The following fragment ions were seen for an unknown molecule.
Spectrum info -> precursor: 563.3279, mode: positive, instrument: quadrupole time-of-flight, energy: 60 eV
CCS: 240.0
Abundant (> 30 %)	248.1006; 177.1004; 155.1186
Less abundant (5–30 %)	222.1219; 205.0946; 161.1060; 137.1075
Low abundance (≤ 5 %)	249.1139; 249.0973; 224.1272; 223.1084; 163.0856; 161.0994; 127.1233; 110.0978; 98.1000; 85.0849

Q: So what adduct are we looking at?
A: [2M+Na]+
Q: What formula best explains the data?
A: C12H22N4O3
Q: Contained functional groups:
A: amide, lactam, imide, tertiary amine, urea
Q: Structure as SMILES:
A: C1(N(C)CC(=O)NC(=O)NCC)CCCCNC1=O
